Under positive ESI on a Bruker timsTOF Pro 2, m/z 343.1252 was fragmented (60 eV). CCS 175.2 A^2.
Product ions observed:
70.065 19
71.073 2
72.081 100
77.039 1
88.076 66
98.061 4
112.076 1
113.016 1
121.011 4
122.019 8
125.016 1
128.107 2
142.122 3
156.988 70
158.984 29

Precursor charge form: [M+H]+. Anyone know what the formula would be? C16H23ClN2O2S. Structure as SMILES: CC(C)(CNC(=O)CSc1ccc(Cl)cc1)N1CCOCC1.
